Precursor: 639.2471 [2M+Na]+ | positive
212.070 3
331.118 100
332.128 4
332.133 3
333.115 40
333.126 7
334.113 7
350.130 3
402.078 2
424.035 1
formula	C16H21ClN2O2
groups	amide, benzene ring, aryl chloride
smiles	CC(=O)NC(C(=O)Nc1ccc(C)c(Cl)c1)C1CCCC1
name	N-(3-chloro-4-methylphenyl)-2-cyclopentyl-2-acetamidoacetamide
instrument	Bruker timsTOF Pro 2
collision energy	20 eV
ccs	247.2
